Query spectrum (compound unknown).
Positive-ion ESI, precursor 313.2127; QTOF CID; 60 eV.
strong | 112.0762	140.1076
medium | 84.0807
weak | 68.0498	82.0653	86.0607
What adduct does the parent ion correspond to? [M+H]+
Q: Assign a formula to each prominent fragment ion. 140.1076 C8H14NO+; 112.0762 C6H10NO+; 84.0807 C5H10N+
What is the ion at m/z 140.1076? C8H14NO+
Are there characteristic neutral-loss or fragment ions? 84.0807 = tetrahydropyridinium (piperidine type)
Chemical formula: C16H28N2O4
What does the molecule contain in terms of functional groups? amide, alcohol, tertiary amine, piperidine, morpholine
Which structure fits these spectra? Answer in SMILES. O=C(N1CCCC(OCCO)C1)C1(N2CCOCC2)CCC1
Annotated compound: 2-({1-[1-(morpholin-4-yl)cyclobutanecarbonyl]piperidin-3-yl}oxy)ethan-1-ol
